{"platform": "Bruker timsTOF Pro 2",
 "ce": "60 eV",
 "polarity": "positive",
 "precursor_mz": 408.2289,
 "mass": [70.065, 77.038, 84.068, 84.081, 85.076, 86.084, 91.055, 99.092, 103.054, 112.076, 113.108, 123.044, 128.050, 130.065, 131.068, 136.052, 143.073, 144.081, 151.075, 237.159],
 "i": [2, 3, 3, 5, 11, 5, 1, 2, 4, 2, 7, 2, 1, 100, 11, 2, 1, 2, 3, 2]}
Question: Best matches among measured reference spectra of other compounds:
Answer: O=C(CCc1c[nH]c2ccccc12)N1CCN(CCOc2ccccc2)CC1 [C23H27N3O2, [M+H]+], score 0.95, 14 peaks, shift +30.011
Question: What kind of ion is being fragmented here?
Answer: [M+H]+
Question: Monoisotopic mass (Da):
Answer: 407.2209
Question: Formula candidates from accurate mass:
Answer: C21H30FN3O4 (-1.0 ppm), C24H29N3O3 (+1.8 ppm), C13H29N9O6 (-6.0 ppm), C21H31ClFN5 (-8.8 ppm), C14H32F3N5O3S (+9.4 ppm); 63 CHNOPSFCl formulas within 10 ppm
Question: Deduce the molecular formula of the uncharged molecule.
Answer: C24H29N3O3
Question: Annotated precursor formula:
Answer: C24H30N3O3+
Question: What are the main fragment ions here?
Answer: 130.065 C9H8N+, 113.108 C6H13N2+, 86.084 C4H10N2+, 85.076 C4H9N2+, 84.081 C5H10N+
Question: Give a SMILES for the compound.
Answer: COc1ccc(OCCN2CCN(C(=O)CCc3c[nH]c4ccccc34)CC2)cc1
Question: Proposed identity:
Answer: 3-(1H-indol-3-yl)-1-{4-[2-(4-methoxyphenoxy)ethyl]piperazin-1-yl}propan-1-one
